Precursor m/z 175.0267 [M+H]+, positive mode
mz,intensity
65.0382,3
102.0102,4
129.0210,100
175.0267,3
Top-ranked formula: C6H7ClN2O2
SMILES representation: Cc1nn(CC(=O)O)cc1Cl
Instrument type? Orbitrap ID-X
Which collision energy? 30% (normalized)
